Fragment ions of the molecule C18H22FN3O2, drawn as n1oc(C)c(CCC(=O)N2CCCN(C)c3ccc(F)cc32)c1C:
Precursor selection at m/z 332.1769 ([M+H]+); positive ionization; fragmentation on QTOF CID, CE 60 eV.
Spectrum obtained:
strong (>30%): 137.0517 138.0591 151.0675 153.0831 166.0909
medium (5-30%): 68.0506 110.0409 110.0605 124.0563 148.0565 165.0830 181.1141
